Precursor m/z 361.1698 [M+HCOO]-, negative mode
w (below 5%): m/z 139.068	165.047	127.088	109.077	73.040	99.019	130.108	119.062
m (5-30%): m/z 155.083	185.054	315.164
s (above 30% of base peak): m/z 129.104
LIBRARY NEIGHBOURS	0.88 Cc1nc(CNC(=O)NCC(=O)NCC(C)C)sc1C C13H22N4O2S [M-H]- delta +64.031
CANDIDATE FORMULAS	C16H26ClFN2O (-0.5 ppm), C14H22F2N4O2 (+1.6 ppm), C12H27F2N2O3P (-3.6 ppm), C14H25FN4OS (-5.4 ppm), C9H20F4N8 (-9.8 ppm); 24 CHNOPSFCl formulas within 10 ppm
FORMULA	C14H22F2N4O2
FRAGMENTS	315.164 C14H21F2N4O2-; 185.054 C8H7F2N2O-; 155.083 C7H11N2O2-; 139.068 C7H8FN2-; 129.104 C6H13N2O-
RDBE	5
GROUPS	amide; pyrazole
SMILES	n1c(C)c(CC(=O)NCC(=O)NC(C)(C)C)c(C)n1C(F)F
INSTRUMENT	Bruker timsTOF Pro 2
COLLISION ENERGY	40 eV
CCS	183.1
